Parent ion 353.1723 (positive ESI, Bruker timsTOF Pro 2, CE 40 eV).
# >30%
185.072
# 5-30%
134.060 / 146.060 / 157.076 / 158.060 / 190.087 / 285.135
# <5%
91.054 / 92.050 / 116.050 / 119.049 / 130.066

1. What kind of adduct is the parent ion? [M+H]+
2. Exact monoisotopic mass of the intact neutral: 352.1648
3. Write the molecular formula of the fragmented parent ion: C18H21N6O2+
4. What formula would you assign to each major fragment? 285.135 C15H17N4O2+; 185.072 C11H9N2O+; 158.060 C10H8NO+; 157.076 C10H9N2+; 134.060 C8H8NO+
5. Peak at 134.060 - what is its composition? C8H8NO+
6. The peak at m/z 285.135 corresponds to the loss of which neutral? C3H4N2
7. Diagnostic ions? 91.054 = benzyl/tropylium
8. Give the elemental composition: C18H20N6O2
9. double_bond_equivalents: 12
10. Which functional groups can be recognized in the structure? amide; methoxy; benzene ring; pyrrolidine; pyrazole
11. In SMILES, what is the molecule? COC1CN(C(=O)c2ccccc2Cn2cccn2)CC1c1c[nH]nn1
12. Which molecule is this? 4-[(3S,4S)-4-methoxy-1-{2-[(1H-pyrazol-1-yl)methyl]benzoyl}pyrrolidin-3-yl]-1H-1,2,3-triazole
